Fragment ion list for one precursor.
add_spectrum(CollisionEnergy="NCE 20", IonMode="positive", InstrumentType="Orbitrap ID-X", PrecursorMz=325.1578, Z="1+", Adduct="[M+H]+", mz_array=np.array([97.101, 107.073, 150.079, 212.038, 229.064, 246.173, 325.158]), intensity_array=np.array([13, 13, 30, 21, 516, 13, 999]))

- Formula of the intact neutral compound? C16H24N2O3S
- Structure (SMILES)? S(C)(=O)(=O)N(C)c1ccc(C(=O)NC2CCCCCC2)cc1
- Annotated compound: N-cycloheptyl-4-[methyl(methylsulfonyl)amino]benzamide
